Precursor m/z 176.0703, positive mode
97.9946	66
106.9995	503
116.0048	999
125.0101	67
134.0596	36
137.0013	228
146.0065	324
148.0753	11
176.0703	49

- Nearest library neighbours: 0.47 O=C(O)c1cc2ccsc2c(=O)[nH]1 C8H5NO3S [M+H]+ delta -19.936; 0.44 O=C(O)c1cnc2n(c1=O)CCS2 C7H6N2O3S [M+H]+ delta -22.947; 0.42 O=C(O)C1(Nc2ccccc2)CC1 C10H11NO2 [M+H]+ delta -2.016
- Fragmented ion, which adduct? [M+H-H2O]+
- Determine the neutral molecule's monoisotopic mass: 193.0739
- Molecular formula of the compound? C10H11NO3
- Unsaturation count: 6
- Instrument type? Orbitrap ID-X
- Energy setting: NCE 15
